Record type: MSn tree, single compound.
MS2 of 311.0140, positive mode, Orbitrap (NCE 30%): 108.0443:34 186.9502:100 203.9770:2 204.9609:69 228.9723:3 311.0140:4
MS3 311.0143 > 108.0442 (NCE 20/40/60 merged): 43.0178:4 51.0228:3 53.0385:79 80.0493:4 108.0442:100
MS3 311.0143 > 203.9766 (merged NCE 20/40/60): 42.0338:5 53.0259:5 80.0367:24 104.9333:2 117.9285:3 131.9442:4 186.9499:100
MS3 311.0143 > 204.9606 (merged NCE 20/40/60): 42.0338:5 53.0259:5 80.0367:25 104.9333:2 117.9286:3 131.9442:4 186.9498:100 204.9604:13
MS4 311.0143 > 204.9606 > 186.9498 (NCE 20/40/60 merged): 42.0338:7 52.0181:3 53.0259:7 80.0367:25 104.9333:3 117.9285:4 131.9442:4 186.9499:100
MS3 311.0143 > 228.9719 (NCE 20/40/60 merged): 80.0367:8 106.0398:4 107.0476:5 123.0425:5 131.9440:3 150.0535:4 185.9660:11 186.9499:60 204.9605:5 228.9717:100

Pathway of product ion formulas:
C11H12BrN4O2+ -(C5H6BrN3O)-> C6H6NO+
C11H12BrN4O2+ -(C6H5NO)-> C5H7BrN3O+
C11H12BrN4O2+ -(C5H6O)-> C6H6BrN4O+
1. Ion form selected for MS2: [M+H]+
2. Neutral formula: C11H11BrN4O2
3. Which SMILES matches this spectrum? Cc1ccc(C=NNC(=O)c2c(Br)cnn2C)o1
